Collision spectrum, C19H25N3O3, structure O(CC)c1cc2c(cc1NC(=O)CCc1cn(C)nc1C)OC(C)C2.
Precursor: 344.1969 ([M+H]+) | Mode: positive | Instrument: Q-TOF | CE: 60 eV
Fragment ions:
109.076:100.0 | 165.079:46.0 | 148.076:23.2 | 164.071:18.0 | 147.045:11.3 | 138.055:10.2 | 68.050:8.2 | 97.076:6.0 | 150.055:6.0 | 136.076:5.9 | 151.087:4.9 | 123.092:4.4
